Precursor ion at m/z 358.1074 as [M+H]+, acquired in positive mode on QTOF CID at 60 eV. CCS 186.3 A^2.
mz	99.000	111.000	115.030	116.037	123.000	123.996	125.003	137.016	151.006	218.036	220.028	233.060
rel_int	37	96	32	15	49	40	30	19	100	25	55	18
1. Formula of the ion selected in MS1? C17H17ClN5O2+
2. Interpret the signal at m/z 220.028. C10H7ClN3O+
3. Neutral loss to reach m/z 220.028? C7H10N2O
4. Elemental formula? C17H16ClN5O2
5. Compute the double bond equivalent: 12
6. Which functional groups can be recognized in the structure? amide, methoxy, benzene ring, pyridine, aryl chloride
7. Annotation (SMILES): COc1cccnc1N(C)C(=O)c1nn(-c2cccc(Cl)c2)nc1C
